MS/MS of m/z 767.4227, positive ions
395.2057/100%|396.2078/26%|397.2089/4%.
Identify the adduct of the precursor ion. [2M+Na]+
Mass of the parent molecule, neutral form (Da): 372.2161
Deduce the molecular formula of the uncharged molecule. C20H28N4O3
Write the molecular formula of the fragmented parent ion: C40H56N8NaO6+
Give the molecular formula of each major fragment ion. 395.2057 C20H28N4NaO3+
In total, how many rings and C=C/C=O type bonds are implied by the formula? 9
Instrument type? Bruker timsTOF Pro 2
Collision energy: 40 eV
CCS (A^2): 275.7
